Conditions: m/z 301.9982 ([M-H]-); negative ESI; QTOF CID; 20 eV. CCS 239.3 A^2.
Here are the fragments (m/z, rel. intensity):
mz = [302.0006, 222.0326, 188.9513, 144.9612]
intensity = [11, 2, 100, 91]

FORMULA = C12H11Cl2NO4
NAME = 4-(2,5-dichlorobenzoyl)morpholine-3-carboxylic acid
SMILES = Clc1ccc(Cl)c(C(=O)N2CCOCC2C(=O)O)c1
